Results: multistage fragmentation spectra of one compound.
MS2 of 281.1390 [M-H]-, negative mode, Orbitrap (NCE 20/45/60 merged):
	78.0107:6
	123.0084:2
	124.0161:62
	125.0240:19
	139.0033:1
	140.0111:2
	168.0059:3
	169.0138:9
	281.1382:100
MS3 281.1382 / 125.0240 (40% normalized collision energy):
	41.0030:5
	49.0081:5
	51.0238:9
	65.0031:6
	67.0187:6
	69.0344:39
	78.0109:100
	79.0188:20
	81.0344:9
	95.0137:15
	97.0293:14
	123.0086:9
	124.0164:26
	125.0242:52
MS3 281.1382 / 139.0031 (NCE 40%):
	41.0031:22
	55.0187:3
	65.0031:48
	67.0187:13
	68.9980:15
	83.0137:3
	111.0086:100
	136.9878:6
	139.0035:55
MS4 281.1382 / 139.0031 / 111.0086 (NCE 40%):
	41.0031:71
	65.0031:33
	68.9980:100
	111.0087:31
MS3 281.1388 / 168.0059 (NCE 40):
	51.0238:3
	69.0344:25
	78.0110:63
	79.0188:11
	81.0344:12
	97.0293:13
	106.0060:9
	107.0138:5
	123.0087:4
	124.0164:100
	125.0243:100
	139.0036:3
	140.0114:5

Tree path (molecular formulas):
C15H21O5-, minus C9H16O2 gives C6H5O3-
C15H21O5-, minus C9H18O gives C6H3O4-, minus CO gives C5H3O3-
C15H21O5-, minus C8H17 gives C7H4O5-
Which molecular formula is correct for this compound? C15H22O5. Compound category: Benzoic acids and derivatives. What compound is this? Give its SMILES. CCCCCCCCOC(=O)c1cc(O)c(O)c(O)c1. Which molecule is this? Octyl gallate.
